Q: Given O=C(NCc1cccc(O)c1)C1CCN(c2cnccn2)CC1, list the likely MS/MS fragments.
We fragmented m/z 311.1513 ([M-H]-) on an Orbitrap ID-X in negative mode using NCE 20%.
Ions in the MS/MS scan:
94.0405; 8 = C4H4N3- | 216.1023; 9 = C13H14NO2- | 311.1512; 100 = C17H19N4O2-
